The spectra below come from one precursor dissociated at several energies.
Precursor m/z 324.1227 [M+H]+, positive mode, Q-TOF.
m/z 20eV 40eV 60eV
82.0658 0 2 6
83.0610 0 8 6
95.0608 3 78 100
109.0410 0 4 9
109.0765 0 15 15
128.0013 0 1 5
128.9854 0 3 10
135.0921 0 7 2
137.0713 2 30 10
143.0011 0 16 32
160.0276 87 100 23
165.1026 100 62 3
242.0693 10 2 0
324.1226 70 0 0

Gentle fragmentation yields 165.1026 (C9H13N2O+) as the main ion, while stronger fragmentation makes 95.0608 (C5H7N2+) the main ion.
- Fragment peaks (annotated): 242.0693 C10H13ClN3O2+, 165.1026 C9H13N2O+, 160.0276 C5H7ClN3O+, 143.0011 C5H4ClN2O+, 137.0713 C7H9N2O+, 109.0765 C6H9N2+, 95.0608 C5H7N2+
- Provide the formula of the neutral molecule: C14H18ClN5O2
- Structure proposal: COc1ncc(Cl)c(NC2CCCOC2c2cnn(C)c2)n1
